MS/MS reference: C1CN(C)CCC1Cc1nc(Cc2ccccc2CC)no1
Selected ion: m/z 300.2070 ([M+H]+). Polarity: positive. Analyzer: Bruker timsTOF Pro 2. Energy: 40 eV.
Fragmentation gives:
161.108 32
140.107 111
135.054 60
119.086 999
117.070 206
104.062 36
103.055 50
96.081 586
94.065 30
91.054 265
83.049 54
79.055 33
